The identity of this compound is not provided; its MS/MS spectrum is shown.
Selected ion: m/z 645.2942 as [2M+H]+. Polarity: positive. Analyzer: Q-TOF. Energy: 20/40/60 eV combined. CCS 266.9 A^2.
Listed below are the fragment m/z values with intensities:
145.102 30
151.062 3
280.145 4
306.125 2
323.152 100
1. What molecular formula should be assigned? C18H18N4O2
2. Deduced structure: NC(=O)c1c[nH]c(-c2noc(C3CCc4ccccc4CC3)n2)c1
3. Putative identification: 5-(5-{6,7,8,9-tetrahydro-5H-benzo[7]annulen-7-yl}-1,2,4-oxadiazol-3-yl)-1H-pyrrole-3-carboxamide
